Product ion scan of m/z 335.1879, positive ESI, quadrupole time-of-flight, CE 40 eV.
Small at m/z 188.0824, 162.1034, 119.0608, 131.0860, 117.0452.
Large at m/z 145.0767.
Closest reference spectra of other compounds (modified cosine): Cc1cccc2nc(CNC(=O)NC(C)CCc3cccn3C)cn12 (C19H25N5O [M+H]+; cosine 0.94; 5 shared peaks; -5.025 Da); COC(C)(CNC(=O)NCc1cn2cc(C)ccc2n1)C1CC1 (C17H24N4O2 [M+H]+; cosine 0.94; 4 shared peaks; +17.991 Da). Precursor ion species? [M+H]+. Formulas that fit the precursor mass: C8H25F2N8O2P (0.0 ppm), C10H23FN10S (-1.7 ppm), C20H22N4O (+3.8 ppm), C12H23F5N4O (+4.3 ppm), C13H19FN10 (+8.4 ppm); 30 CHNOPSFCl formulas within 10 ppm. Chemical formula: C20H22N4O. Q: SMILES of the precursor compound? Cc1cccc2nc(CNC(=O)NC3CCc4ccccc4C3)cn12.
